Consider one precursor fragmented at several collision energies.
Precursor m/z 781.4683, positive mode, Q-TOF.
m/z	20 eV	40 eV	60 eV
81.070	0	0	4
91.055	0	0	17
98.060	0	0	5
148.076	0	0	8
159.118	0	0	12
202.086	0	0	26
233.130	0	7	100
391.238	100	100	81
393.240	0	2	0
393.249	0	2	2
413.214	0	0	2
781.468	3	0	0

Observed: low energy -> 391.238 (C25H31N2O2+) base peak; high energy -> 233.130 (C13H17N2O2+) base peak.
ADDUCT	[2M+H]+
FORMULA	C25H30N2O2
SMILES	CN(C(=O)c1ccc(CN2CCCC2=O)cc1)C1CCCCC1c1ccccc1
